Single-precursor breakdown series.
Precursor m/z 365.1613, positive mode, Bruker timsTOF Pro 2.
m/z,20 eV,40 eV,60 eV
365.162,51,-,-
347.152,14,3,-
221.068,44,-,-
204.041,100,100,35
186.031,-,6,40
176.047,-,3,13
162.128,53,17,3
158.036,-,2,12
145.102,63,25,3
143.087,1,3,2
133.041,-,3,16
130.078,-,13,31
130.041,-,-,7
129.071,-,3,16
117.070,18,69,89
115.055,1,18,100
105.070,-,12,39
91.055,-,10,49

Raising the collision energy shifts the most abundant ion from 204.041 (C9H6N3O3+) to 115.055 (C9H7+).
1. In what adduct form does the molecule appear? [M+H]+
2. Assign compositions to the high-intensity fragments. 347.152 C20H19N4O2+; 221.068 C9H9N4O3+; 204.041 C9H6N3O3+; 186.031 C9H4N3O2+; 176.047 C8H6N3O2+; 162.128 C11H16N+; 158.036 C8H4N3O+; 145.102 C11H13+
3. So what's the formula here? C20H20N4O3
4. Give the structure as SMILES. Cc1ccccc1C1(CNC(=O)c2cc(C)c3c(=O)[nH]c(O)nc3n2)CC1
